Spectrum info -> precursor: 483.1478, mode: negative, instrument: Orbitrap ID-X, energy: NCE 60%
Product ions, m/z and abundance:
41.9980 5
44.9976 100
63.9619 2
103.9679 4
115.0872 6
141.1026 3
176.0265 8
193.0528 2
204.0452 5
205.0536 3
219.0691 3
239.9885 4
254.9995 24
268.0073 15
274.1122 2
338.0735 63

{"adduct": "[M+HCOO]-", "candidate_formulas": "C15H24F2N6O5S (-0.2 ppm), C20H27ClN4O3S (+0.8 ppm), C15H28Cl2N8OS (+2.8 ppm), C13H24ClFN10O2S (+4.3 ppm); 132 CHNOPSFCl formulas within 5 ppm", "formula": "C20H27ClN4O3S", "diagnostic_ions": "41.9980 = cyanate", "rdbe": "9", "smiles": "CC1=C(c2ccc(Cl)cc2)S(=O)(=O)N=C1N1CCC(NC(=O)NC(C)(C)C)CC1", "name": "1-{1-[5-(4-CHLOROPHENYL)-4-METHYL-1,1-DIOXIDO-3-ISOTHIAZOLYL]-4-PIPERIDINYL}-3-(2-METHYL-2-PROPANYL)UREA"}
